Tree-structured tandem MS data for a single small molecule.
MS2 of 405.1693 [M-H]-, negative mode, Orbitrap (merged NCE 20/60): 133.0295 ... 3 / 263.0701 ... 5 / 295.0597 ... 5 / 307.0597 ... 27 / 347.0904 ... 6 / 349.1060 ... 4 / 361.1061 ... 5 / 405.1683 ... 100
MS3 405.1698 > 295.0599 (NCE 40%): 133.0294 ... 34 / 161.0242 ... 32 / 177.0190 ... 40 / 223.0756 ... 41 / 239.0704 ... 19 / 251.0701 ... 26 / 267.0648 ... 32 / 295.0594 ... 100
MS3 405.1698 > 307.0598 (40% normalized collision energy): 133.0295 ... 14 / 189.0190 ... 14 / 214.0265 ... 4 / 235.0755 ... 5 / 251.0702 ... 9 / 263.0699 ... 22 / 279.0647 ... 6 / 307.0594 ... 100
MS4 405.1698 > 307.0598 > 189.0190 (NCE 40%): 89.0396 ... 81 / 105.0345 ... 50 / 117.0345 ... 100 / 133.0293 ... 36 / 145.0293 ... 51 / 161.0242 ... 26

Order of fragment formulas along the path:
C25H25O5- -(C8H14)-> C17H11O5-
Question: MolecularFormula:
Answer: C25H26O5
Question: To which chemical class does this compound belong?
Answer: Phenylpropanoids and polyketides > Isoflavonoids > Isoflavans
Question: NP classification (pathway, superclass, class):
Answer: Shikimates and Phenylpropanoids; Isoflavonoids
Question: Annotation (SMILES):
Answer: c1(CC=C(C)C)c(O)c(CC=C(C)C)c(O)c2c(=O)c(-c3ccc(O)cc3)coc12
Question: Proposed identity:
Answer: 6,8-diprenylgenistein
